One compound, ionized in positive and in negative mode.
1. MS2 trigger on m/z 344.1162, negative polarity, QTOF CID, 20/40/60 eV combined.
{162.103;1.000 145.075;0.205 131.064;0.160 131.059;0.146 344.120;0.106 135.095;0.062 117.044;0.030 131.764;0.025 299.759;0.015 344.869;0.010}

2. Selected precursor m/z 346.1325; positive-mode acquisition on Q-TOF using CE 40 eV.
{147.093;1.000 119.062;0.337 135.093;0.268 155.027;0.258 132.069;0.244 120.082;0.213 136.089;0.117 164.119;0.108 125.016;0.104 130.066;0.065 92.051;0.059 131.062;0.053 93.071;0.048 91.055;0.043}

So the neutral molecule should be 345.1235 from 344.1162 as [M-H]-, 345.1252 from 346.1325 as [M+H]+.
Question: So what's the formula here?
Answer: C18H20ClN3O2
Question: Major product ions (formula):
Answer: from the [M-H]- precursor, 162.103 C9H12N3-, 145.075 C9H9N2-, 131.059 C8H7N2-
Question: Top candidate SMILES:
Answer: COc1ccc(Cl)cc1CC(=O)N1CCc2nc[nH]c2C12CCC2
